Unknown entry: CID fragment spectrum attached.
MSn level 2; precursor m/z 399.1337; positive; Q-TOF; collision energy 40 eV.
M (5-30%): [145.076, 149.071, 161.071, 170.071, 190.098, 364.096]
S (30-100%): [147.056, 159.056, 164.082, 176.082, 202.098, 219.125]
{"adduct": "[M+H]+", "formula": "C19H19ClN6O2", "smiles": "NC(=O)c1cccnc1N1CCN(Cc2nc3ccc(Cl)cc3c(=O)[nH]2)CC1", "name": "2-{4-[(6-chloro-4-oxo-3,4-dihydroquinazolin-2-yl)methyl]piperazin-1-yl}pyridine-3-carboxamide"}
